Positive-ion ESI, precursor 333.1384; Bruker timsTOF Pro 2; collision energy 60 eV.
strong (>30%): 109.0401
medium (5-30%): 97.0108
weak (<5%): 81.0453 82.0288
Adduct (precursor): [M+H]+
Monoisotopic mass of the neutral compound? 332.1307
Composition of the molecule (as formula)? C16H20N4O2S
Main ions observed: 109.0401 C5H5N2O+, 97.0108 C5H5S+, 82.0288 C4H4NO+
Predicted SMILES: Cn1cc(C(=O)NC2CCN(C(=O)Cc3cccs3)CC2)cn1
